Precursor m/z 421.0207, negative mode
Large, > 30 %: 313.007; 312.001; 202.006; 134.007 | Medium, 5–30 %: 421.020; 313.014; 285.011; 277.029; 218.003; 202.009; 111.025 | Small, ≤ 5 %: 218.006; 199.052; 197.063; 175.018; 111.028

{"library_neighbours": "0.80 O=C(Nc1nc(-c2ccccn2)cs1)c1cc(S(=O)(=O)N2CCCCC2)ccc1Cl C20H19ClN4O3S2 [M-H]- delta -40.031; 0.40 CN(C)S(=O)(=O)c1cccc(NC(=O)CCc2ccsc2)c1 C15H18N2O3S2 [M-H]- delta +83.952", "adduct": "[M-H]-", "formula": "C17H15ClN4O3S2", "fragments": "312.001 C15H7ClN3OS-, 202.009 C8H9ClNOS-, 134.007 C7H4NS-", "groups": "amide; sulfonamide; benzene ring; pyridine; thiazole; aryl chloride", "smiles": "CN(C)S(=O)(=O)c1ccc(Cl)c(C(=O)Nc2nc(-c3ccccn3)cs2)c1", "instrument": "Bruker timsTOF Pro 2", "collision_energy": "40 eV", "ccs": "199.6"}
